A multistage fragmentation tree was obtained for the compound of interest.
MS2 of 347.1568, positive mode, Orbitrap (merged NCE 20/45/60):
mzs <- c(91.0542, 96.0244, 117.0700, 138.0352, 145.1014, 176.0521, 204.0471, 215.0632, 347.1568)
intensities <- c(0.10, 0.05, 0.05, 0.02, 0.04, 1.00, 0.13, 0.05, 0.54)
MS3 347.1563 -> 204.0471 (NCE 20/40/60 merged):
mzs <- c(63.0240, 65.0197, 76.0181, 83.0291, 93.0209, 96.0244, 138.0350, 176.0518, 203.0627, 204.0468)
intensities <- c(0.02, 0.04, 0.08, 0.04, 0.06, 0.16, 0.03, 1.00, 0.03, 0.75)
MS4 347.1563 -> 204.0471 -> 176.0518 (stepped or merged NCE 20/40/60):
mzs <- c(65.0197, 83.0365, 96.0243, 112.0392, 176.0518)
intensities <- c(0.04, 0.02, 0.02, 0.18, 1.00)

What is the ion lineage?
C19H21F2N2O2+ -(C8H14FN)-> C11H7FNO2+ -(CO)-> C10H7FNO+
1. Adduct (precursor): [M+H]+
2. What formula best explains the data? C19H20F2N2O2
3. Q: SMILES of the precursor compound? O=C(c1cc(OCC(F)F)ccn1)N1CCC(Cc2ccccc2)C1
